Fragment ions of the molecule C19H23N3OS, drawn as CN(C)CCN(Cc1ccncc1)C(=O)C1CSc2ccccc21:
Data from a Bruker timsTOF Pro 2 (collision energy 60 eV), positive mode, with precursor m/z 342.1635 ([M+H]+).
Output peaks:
<masses>65.040 91.055 92.050 133.011 134.019 135.027 147.027 161.006 163.087 172.076 204.048 226.069</masses>
<heights>5.0 59.2 90.7 2.5 23.2 100.0 2.4 19.7 4.3 2.5 22.3 3.2</heights>
<annotation>"" "C7H7+" "C6H6N+" "C8H5S+" "C8H6S+" "C8H7S+" "C9H7S+" "C9H5OS+" "C9H11N2O+" "C11H10NO+" "C11H10NOS+" ""</annotation>
CCS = 182.4
